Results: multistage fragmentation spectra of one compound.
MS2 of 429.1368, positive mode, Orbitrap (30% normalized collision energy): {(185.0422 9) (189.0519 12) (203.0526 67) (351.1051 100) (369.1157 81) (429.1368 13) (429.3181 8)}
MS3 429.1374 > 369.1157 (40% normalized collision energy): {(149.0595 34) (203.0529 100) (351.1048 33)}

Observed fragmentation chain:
C17H26NaO11+ -(C2H4O2)-> C15H22NaO9+
Adduct	[M+Na]+
Formula	C17H26O11
Smiles	CC(=O)OC1(C)CC(O)C2(O)C=COC(OC3OC(CO)C(O)C(O)C3O)C12
Name	8-O-Acetylharpagide
